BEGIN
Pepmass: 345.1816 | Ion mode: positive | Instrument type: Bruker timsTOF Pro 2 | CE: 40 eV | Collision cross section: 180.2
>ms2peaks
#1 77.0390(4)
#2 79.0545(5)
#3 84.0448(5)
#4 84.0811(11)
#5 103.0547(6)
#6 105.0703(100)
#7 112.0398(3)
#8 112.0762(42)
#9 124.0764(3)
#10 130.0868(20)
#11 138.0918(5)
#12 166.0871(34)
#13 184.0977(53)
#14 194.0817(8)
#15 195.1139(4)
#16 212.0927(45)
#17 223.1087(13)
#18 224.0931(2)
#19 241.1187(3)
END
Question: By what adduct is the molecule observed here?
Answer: [M+H]+
Question: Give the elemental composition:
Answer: C19H24N2O4
Question: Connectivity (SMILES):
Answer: CC(c1ccccc1)N1CC(C(=O)N2CCCC(C(=O)O)C2)CC1=O
